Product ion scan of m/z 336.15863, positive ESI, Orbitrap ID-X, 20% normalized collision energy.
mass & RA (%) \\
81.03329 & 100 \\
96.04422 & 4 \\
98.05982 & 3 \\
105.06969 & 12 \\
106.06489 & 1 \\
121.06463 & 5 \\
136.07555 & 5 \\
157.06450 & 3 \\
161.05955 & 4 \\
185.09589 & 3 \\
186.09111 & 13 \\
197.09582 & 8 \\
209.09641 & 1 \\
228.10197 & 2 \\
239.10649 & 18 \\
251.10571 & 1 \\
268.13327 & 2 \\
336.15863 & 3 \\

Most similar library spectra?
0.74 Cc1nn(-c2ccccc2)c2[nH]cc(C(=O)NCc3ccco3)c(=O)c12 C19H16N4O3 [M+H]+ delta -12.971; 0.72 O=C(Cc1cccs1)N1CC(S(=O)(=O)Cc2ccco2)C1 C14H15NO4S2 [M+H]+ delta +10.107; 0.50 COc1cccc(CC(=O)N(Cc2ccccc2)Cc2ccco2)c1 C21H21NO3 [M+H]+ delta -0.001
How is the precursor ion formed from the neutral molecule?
[M+H]+
Write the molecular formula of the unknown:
C21H21NO3
Fragment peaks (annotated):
239.10649 C16H15O2+; 105.06969 C8H9+; 81.03329 C5H5O+
Structural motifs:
amide; phenol; benzene ring; furan
Which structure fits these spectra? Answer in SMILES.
Cc1ccc(O)c(C(CC(=O)NCc2ccco2)c2ccccc2)c1
